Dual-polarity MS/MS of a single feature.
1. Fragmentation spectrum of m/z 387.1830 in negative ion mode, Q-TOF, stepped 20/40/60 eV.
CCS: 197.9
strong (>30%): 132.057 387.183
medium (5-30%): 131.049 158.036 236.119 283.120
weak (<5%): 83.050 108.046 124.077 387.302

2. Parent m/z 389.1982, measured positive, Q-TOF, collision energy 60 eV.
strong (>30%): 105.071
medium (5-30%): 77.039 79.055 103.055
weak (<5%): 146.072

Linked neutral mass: 388.1903 from 387.1830 as [M-H]-; 388.1909 from 389.1982 as [M+H]+
Formula	C23H24N4O2
Fragments	from the [M+H]+ precursor, 105.071 C8H9+; 103.055 C8H7+; 79.055 C6H7+; 77.039 C6H5+
Smiles	Cc1ccccc1Cn1c(NC(=O)CCc2c(C)noc2C)nc2ccccc21
